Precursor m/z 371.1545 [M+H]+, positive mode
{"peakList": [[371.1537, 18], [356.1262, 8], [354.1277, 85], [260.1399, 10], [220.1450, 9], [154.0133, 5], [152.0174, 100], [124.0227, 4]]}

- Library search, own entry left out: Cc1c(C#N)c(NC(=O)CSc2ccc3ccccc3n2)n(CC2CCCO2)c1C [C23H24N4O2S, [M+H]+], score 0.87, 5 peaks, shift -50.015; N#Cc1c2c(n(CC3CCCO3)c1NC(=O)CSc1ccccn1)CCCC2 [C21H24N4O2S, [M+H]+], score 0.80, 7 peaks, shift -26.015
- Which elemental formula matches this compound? C19H22N4O2S
- Give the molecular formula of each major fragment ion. 354.1277 C19H20N3O2S+; 260.1399 C14H18N3O2+; 220.1450 C12H18N3O+; 152.0174 C7H6NOS+; 124.0227 C6H6NS+
- Please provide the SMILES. Cc1c(C#N)c(NC(=O)CSc2ccccn2)n(CC2CCCO2)c1C
- Which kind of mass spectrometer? Bruker timsTOF Pro 2
- CE: 20 eV
- CCS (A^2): 188.8
